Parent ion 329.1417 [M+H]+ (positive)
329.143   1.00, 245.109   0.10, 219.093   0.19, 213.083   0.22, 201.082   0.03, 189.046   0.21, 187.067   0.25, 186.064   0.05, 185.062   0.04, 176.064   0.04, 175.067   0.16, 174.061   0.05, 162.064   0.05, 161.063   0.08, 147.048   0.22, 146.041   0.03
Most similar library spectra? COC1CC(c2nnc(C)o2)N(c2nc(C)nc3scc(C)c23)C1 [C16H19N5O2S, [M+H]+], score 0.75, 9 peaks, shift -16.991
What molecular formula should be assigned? C17H17FN4O2
Can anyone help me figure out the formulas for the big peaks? 245.109 C14H14FN2O+, 219.093 C12H12FN2O+, 213.083 C13H10FN2+, 187.067 C11H8FN2+, 175.067 C10H8FN2+, 174.061 C10H7FN2+, 147.048 C9H6FN+
Assigned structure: COC1CC(c2nnc(C)o2)N(c2ccnc3cc(F)ccc23)C1
Instrument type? Bruker timsTOF Pro 2
Energy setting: stepped 20/40/60 eV
Collision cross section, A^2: 174.9
